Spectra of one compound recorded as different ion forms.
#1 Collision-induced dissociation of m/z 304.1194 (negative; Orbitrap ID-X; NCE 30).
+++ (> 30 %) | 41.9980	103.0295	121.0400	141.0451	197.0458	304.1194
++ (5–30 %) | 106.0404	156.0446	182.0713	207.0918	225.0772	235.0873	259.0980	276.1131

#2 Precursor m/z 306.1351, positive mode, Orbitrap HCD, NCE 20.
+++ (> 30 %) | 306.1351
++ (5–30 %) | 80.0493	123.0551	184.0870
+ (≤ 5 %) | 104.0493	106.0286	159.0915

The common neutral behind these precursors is 305.1267 from 304.1194 as [M-H]-, 305.1278 from 306.1351 as [M+H]+.
Anyone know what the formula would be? C17H15N5O. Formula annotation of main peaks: from the [M-H]- precursor, 197.0458 C10H5N4O-, 141.0451 C9H5N2-, 121.0400 C6H5N2O-, 103.0295 C6H3N2-, 41.9980 CNO-. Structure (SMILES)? Cc1cn(-c2ccccc2)nc1C=NNC(=O)c1ccncc1. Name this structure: N'-[(4-methyl-1-phenyl-1H-pyrazol-3-yl)methylene]isonicotinohydrazide.
